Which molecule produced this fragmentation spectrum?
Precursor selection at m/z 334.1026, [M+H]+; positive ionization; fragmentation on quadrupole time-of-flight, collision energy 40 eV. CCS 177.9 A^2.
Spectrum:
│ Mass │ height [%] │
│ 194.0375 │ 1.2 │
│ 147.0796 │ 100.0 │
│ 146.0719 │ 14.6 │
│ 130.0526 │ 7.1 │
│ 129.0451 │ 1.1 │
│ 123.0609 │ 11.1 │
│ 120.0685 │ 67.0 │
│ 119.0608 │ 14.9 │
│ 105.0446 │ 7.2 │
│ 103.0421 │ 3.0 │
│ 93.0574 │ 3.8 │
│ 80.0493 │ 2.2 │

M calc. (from [M+H]+): 334.1026 - 1.0073 = 333.0953 Da
Elemental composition C16H16FN3O2S (+1.8 ppm, RDBE 10), picked from 73 formulas within 10 ppm.
Peak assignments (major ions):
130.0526 C8H6N2+, loss of C8H11FNO2S
123.0609 C8H8F+, loss of C8H9N3O2S
119.0608 C7H7N2+, loss of C9H10FNO2S
Give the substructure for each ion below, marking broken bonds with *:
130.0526 *c1cc2cn[nH]c2cc1C
123.0609 *Cc1ccc(C)c(F)c1
119.0608 *c1cc2cn[nH]c2cc1*
Record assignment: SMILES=c12cn[nH]c1cc(C)c(NS(=O)(=O)Cc1ccc(C)c(F)c1)c2; formula=C16H16FN3O2S
